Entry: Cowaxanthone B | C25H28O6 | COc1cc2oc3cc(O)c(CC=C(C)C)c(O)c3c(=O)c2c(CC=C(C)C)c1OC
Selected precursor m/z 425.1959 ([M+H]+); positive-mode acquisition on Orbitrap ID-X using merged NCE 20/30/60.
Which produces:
369.1325 [100] "C21H21O6+"
313.0708 [39] "C17H13O6+"
425.1953 [18] "C25H29O6+"
298.0472 [14] "C16H10O6+"
270.0523 [11] "C15H10O5+"
297.0394 [8] "C16H9O6+"
351.1221 [7] "C21H19O5+"
285.0759 [6] "C16H13O5+"
321.0758 [6] "C19H13O5+"
269.0445 [5] "C15H9O5+"
242.0573 [5] "C14H10O4+"
336.0992 [3] "C20H16O5+"
